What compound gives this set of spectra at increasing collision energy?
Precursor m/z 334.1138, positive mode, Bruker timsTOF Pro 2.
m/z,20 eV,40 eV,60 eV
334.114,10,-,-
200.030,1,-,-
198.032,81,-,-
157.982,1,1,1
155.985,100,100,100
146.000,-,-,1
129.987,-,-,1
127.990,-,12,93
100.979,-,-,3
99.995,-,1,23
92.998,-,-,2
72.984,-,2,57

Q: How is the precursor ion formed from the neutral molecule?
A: [M+H]+
Q: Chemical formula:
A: C14H18ClF2N3O2
Q: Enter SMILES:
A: CC(C)Oc1ncc(C(=O)N2CCNCC2C(F)F)cc1Cl
Q: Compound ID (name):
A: 1-[5-chloro-6-(propan-2-yloxy)pyridine-3-carbonyl]-2-(difluoromethyl)piperazine
